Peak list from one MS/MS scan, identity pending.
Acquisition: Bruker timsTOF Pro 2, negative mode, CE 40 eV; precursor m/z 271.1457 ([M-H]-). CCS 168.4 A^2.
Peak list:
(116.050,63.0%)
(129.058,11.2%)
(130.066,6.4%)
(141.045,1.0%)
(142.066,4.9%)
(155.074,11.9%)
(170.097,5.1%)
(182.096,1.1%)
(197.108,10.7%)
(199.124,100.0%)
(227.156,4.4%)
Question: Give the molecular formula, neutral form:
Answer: C16H20N2O2
Question: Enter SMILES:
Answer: O=C(O)CCN1CCCCC1c1cc2ccccc2[nH]1
